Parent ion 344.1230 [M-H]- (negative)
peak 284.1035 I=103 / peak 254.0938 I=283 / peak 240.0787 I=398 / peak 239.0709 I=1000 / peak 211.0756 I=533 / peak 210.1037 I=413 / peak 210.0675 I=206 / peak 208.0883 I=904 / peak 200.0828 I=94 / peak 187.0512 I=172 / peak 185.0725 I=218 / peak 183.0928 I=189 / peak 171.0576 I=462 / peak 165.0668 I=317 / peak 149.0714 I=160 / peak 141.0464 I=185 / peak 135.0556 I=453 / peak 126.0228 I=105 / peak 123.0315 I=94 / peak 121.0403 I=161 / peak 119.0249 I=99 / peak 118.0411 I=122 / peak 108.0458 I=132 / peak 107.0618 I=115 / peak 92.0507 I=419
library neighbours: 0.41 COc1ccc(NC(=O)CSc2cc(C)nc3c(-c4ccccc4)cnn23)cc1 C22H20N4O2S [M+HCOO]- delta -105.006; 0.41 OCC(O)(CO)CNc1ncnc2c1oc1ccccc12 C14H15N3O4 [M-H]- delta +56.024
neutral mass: 345.1300
formula: C15H18F3N3O3
precursor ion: C15H17F3N3O3-
smiles: O=C(CNC(=O)C1COCCN1CC(F)(F)F)Nc1ccccc1
instrument: Bruker timsTOF Pro 2
collision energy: 40 eV
ccs: 176.1
